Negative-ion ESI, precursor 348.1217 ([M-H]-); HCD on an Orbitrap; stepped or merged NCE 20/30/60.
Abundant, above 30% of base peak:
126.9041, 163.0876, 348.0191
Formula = C17H15N7O2
Precursor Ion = C17H14N7O2-
Smiles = Cn1cccc1-c1noc(CNC(=O)c2cnn(-c3ccccc3)n2)n1
